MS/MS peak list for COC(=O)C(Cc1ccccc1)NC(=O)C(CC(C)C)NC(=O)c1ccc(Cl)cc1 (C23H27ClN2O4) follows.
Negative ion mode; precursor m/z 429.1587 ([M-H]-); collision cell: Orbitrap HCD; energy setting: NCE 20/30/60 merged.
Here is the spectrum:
41.998,36[CNO-] 118.065,10[C8H8N-] 154.005,100[C7H5ClNO-] 174.055,13[C10H8NO2-] 242.117,23 267.089,20[C13H16ClN2O2-] 353.140,27[C21H22ClN2O-] 429.157,19[C23H26ClN2O4-]
